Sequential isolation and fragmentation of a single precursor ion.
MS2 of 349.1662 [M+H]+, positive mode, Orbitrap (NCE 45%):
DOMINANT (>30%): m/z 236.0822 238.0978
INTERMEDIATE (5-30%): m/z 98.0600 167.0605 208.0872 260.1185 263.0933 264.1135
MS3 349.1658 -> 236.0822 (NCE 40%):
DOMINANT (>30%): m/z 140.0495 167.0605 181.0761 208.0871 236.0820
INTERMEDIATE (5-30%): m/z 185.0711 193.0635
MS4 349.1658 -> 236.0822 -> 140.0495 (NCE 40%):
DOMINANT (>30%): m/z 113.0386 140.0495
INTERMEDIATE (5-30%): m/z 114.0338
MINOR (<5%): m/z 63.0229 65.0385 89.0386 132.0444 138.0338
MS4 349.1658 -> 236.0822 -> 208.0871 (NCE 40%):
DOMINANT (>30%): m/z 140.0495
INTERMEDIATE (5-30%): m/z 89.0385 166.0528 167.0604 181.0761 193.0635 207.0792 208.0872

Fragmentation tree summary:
C20H21N4O2+ -(C6H11NO)-> C14H10N3O+ -(CO)-> C13H10N3+
- Candidate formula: C20H20N4O2
- Best-matching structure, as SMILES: Cc1nn(-c2ccccc2)c2ncc(C(=O)N3CCOCC34CC4)cc12
